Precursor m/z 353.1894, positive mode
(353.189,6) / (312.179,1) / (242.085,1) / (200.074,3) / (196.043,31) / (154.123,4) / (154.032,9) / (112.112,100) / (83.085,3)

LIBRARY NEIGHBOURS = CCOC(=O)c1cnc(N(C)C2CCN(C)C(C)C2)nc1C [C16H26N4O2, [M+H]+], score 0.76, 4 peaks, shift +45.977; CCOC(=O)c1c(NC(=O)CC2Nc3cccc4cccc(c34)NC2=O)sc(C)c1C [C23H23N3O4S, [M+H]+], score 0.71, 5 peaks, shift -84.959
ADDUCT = [M+H]+
NEUTRAL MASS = 352.1821
FORMULA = C18H28N2O3S
SMILES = CCOC(=O)c1cc(CC)sc1NC(=O)CCNC1CCCCC1
INSTRUMENT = Orbitrap ID-X
COLLISION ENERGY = NCE 30%
